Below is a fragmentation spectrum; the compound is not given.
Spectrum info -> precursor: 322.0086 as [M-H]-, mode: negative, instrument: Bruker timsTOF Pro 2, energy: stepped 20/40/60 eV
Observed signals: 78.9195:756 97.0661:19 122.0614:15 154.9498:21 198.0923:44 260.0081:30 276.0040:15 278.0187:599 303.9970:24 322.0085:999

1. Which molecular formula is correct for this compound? C14H14BrNO3
2. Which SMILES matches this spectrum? O=C(O)C1CC1C(=O)NC1(c2ccc(Br)cc2)CC1
